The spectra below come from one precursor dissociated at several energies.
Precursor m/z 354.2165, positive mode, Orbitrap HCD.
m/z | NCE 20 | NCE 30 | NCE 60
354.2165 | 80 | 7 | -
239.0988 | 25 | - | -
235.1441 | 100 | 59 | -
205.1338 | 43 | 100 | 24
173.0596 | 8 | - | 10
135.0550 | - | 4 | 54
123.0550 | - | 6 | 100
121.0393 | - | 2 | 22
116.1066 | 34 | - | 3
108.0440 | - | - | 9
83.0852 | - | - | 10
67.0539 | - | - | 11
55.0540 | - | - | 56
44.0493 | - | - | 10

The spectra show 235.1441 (C13H19N2O2+) as the strongest signal at low energy, with 123.0550 (C6H7N2O+) taking its place at high energy.
Identify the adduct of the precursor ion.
[M+H]+
Which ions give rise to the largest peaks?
235.1441 C13H19N2O2+; 205.1338 C12H17N2O+; 135.0550 C7H7N2O+; 123.0550 C6H7N2O+; 121.0393 C6H5N2O+; 116.1066 C6H14NO+; 83.0852 C6H11+; 67.0539 C5H7+
Write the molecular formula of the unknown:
C21H27N3O2
What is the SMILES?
CCC(CC)(CO)CNc1ncccc1C(=O)N1CCc2ccccc21
